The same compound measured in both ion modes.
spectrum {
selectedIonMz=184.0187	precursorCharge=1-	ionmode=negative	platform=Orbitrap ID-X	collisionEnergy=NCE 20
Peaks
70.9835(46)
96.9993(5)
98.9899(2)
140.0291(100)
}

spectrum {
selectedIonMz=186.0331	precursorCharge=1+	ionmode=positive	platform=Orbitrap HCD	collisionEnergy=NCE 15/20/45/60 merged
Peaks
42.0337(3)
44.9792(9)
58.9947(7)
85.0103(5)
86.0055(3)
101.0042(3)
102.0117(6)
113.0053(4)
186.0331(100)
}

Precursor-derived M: 185.0260 from 184.0187 as [M-H]-, 185.0258 from 186.0331 as [M+H]+.
Formula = C6H7N3O2S
Fragments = from the [M-H]- precursor, 140.0291 C5H6N3S-
Smiles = O=C(O)C1CSc2cnnn2C1
